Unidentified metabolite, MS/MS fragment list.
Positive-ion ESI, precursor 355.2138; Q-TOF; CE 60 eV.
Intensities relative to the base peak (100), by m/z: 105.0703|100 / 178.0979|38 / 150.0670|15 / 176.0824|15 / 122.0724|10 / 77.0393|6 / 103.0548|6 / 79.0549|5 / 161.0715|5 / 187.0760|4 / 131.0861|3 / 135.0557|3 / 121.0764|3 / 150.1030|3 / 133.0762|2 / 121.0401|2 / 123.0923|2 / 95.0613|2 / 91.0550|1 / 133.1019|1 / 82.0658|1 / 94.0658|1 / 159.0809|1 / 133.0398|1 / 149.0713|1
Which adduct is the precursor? [M+H]+. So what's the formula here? C20H26N4O2. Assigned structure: Cc1ccccc1CC(C)C(=O)N1CCC(c2nc(C(N)=O)c[nH]2)CC1.
